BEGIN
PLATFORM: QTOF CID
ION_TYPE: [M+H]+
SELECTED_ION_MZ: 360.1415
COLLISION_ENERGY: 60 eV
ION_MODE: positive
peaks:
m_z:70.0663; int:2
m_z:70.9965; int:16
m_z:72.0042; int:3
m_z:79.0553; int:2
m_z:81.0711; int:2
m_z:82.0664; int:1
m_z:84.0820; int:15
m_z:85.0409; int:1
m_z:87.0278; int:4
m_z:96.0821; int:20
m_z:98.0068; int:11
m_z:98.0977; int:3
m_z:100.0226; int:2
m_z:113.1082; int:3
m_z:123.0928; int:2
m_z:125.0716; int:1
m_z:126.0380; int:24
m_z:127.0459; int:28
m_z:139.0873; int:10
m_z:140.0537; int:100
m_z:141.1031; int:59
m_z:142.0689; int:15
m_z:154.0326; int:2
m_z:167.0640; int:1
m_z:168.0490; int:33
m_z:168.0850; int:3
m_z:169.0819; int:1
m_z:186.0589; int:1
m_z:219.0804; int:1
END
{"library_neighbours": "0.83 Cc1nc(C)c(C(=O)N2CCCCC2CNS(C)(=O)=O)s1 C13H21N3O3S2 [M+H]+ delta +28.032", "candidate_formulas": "C15H25N3O3S2 (+1.4 ppm), C12H18FN7O5 (-3.1 ppm), C11H27ClN5O2PS (+8.5 ppm), C18H18F5NO (+9.4 ppm), C17H21ClF3N3 (-9.4 ppm); 74 CHNOPSFCl formulas within 10 ppm", "formula": "C15H25N3O3S2", "fragments": "168.0490 C8H10NOS+; 141.1031 C7H13N2O+; 140.0537 C7H10NS+; 127.0459 C6H9NS+; 126.0380 C6H8NS+", "diagnostic_ions": "84.0820 = tetrahydropyridinium (piperidine type)", "smiles": "Cc1nc(C(C)C)sc1C(=O)N1CCCCC1CNS(C)(=O)=O", "name": "N-({1-[4-methyl-2-(propan-2-yl)-1,3-thiazole-5-carbonyl]piperidin-2-yl}methyl)methanesulfonamide"}
